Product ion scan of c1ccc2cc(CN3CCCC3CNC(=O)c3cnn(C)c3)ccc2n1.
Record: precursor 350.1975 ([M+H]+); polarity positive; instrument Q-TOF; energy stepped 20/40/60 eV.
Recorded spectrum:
142.0657: 999 C10H8N+, 350.1984: 518 C20H24N5O+, 141.0577: 97 C10H7N+, 109.0404: 89 C5H5N2O+, 115.0548: 85, 225.1384: 40 C15H17N2+, 116.0511: 36, 207.1249: 28 C10H15N4O+, 144.0811: 21 C10H10N+
